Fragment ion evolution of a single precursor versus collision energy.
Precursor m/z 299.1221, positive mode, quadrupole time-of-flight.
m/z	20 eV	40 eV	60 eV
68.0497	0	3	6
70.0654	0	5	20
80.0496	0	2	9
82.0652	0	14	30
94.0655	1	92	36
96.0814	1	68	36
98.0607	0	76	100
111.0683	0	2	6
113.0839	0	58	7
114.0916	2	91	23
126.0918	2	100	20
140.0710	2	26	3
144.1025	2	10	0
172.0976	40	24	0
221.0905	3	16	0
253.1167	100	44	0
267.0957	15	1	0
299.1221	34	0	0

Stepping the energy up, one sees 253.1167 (C10H16F3N2O2+) lose its lead to 98.0607 (C5H8NO+).
1. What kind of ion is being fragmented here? [M+H]+
2. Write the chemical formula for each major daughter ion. 267.0957 C10H14F3N2O3+, 253.1167 C10H16F3N2O2+, 221.0905 C9H12F3N2O+, 172.0976 C8H14NO3+, 140.0710 C7H10NO2+, 126.0918 C7H12NO+, 114.0916 C6H12NO+, 113.0839 C6H11NO+
3. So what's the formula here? C11H17F3N2O4
4. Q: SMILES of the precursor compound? COCC1(C(=O)O)CCCN1CC(=O)NCC(F)(F)F
